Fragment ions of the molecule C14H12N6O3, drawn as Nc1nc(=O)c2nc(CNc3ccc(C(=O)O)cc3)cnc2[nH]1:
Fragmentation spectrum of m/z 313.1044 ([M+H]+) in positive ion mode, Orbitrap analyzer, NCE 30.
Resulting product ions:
mz_values: [108.0556,120.0444,176.0569,177.0647,194.0674,269.1148,295.0944,313.1046]
intensity_values: [6.7,34.9,100.0,3.0,7.3,9.2,88.0,76.5]
assignment: [null,"C7H6NO+","C7H6N5O+",null,null,"C13H13N6O+","C14H11N6O2+","C14H13N6O3+"]
